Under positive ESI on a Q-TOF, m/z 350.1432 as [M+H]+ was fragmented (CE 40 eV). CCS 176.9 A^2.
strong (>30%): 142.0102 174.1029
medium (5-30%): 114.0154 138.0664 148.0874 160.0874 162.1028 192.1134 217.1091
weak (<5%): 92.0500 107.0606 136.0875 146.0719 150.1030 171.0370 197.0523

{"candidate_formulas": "C16H17F2N5O2 (+2.6 ppm), C10H19N7O7 (+3.8 ppm), C19H16FN5O (+5.8 ppm), C18H20FNO5 (+9.7 ppm); 62 CHNOPSFCl formulas within 10 ppm", "formula": "C16H17F2N5O2", "smiles": "O=C(NCC1CCC(c2nc(C3CC3)n[nH]2)O1)c1ncc(F)cc1F"}
